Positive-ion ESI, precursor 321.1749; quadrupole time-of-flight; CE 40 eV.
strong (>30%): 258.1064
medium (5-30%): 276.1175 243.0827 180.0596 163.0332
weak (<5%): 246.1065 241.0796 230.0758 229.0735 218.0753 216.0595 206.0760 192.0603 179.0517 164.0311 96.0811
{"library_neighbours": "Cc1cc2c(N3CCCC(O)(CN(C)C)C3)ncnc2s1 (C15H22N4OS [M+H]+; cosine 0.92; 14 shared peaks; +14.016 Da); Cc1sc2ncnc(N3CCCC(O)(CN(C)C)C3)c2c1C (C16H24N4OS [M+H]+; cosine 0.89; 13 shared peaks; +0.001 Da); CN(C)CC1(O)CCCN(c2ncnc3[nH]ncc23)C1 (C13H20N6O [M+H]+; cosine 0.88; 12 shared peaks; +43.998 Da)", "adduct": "[M+H]+", "formula": "C16H24N4OS", "neutral_losses": "C2H7N (dimethylamine or ethylamine) to 276.1175", "smiles": "CCc1cc2c(N3CCCC(O)(CN(C)C)C3)ncnc2s1", "name": "3-[(dimethylamino)methyl]-1-{6-ethylthieno[2,3-d]pyrimidin-4-yl}piperidin-3-ol"}
